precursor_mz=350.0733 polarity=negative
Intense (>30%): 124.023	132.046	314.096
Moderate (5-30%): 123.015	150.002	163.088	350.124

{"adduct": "[M+Cl]-", "neutral_mass": "315.1041", "formula": "C16H17N3O2S", "fragments": "314.096 C16H16N3O2S-; 132.046 C8H6NO-; 124.023 C6H6NS-", "smiles": "CNC(=O)Cc1ccc(NC(=O)c2cccnc2SC)cc1", "instrument": "Orbitrap ID-X, MSn scans merged into one pseudo-MS2", "collision_energy": "merged NCE 15/20/40/60"}
